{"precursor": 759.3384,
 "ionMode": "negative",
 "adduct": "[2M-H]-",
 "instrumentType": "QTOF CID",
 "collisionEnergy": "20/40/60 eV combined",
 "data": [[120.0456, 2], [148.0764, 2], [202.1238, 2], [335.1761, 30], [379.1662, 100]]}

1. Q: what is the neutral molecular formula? C22H24N2O4
2. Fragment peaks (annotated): 379.1662 C22H23N2O4-, 335.1761 C21H23N2O2-
3. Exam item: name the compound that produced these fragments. 4-{2-[(1-benzoylpiperidin-4-yl)carbamoyl]ethyl}benzoic acid
4. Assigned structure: O=C(CCc1ccc(C(=O)O)cc1)NC1CCN(C(=O)c2ccccc2)CC1
